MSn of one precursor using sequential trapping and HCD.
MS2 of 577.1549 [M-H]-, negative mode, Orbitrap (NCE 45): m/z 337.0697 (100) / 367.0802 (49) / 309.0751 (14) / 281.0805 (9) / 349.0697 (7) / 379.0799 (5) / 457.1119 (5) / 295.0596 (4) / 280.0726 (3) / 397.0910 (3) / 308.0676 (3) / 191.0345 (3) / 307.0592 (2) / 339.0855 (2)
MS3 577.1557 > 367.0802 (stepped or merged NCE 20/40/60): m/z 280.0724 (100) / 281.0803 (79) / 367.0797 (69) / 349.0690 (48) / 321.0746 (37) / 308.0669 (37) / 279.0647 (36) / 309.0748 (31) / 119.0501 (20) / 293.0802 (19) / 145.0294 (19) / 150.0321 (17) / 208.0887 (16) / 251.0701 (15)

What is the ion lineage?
C27H29O14- -(C7H14O7)-> C20H15O7-
{"formula": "C27H30O14", "class": "Phenylpropanoids and polyketides > Flavonoids > Flavonoid glycosides", "np_class": "Shikimates and Phenylpropanoids / Flavonoids / Flavones", "name": "chrisin-6,8-C-glycoside", "smiles": "O=c1cc(-c2ccccc2)oc2c(C3OC(CO)C(O)C(O)C3O)c(O)c(C3OC(CO)C(O)C(O)C3O)c(O)c12"}
